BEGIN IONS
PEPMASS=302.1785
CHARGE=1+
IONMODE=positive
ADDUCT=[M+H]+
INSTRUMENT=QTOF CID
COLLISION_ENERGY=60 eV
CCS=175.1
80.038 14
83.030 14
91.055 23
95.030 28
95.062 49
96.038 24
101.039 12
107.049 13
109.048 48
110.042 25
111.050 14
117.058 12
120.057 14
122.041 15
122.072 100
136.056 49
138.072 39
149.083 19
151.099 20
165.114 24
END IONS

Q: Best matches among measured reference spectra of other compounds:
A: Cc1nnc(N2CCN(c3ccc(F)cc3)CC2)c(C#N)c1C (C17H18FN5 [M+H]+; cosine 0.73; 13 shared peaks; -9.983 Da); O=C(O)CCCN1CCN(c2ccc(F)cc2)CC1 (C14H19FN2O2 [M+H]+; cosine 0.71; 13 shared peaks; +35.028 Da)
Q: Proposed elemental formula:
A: C16H20FN5
Q: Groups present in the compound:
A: aniline nitrogen, benzene ring, piperazine, pyrimidine, aryl fluoride
Q: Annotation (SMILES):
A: CN(C)c1nccc(N2CCN(c3ccc(F)cc3)CC2)n1
Q: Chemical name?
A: 4-[4-(4-fluorophenyl)piperazin-1-yl]-N,N-dimethylpyrimidin-2-amine
